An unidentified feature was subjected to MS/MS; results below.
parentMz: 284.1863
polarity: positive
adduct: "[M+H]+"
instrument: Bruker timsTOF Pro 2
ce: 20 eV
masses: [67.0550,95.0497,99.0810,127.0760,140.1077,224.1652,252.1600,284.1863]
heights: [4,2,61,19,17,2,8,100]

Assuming [M+H]+, subtracting the adduct gives 284.1863 - 1.0073 = 283.1790 Da for the neutral.
Within 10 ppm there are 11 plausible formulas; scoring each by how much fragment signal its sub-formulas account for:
C15H25NO4 +2.3 ppm, 97%
C13H27F2NOS +3.1 ppm, 61%
C9H26N5O3P +6.0 ppm, 63%
C13H22FN5O -6.4 ppm, 71%
Alternative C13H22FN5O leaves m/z 127.0760 unexplained; C15H25NO4 annotates it as C7H11O2+.
With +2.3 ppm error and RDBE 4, C15H25NO4 fits the fragments better than the alternatives.
Proposed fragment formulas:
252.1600 C14H22NO3+, loss of methanol (CH4O)
140.1077 C8H14NO+, loss of C7H12O3
127.0760 C7H11O2+, loss of C8H15NO2
99.0810 C6H11O+, loss of C9H15NO3
67.0550 C5H7+, loss of C10H19NO4
Pieces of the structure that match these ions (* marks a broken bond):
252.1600 *CC1(C(=O)N2CCCC(CCC(=O)O)C2)CCC1
127.0760 *C(=O)C1(COC)CCC1
99.0810 *C1(COC)CCC1
67.0550 *CC1(*)CCC1
Thus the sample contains 3-{1-[1-(methoxymethyl)cyclobutanecarbonyl]piperidin-3-yl}propanoic acid (C15H25NO4), drawn as COCC1(C(=O)N2CCCC(CCC(=O)O)C2)CCC1.
